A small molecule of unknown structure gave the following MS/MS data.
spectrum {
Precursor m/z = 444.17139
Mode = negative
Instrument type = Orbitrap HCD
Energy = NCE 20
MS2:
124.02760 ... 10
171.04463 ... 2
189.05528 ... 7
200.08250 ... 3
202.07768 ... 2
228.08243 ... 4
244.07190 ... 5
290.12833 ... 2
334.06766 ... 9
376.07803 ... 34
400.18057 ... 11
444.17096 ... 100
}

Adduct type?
[M-H]-
What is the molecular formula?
C26H24FN3O3
Does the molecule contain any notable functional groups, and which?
carboxylic acid; tertiary amine; benzene ring; imidazole; aryl fluoride
Putative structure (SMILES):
c1cc(CN(Cc2ccc(OCc3ccccc3)cc2)Cc2ncc(C(=O)O)[nH]2)ccc1F
